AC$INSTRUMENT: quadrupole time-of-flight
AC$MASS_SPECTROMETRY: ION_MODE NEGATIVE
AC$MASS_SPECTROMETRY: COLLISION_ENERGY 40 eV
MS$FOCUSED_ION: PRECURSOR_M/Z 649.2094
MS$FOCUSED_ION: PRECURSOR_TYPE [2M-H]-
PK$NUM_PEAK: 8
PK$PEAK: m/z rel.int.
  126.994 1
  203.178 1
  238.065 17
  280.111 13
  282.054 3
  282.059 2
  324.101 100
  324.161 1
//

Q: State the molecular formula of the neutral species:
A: C16H20ClNO4
Q: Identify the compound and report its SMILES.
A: C1CC(C(=O)O)CN(C(=O)c2cc(Cl)ccc2OC(C)C)C1
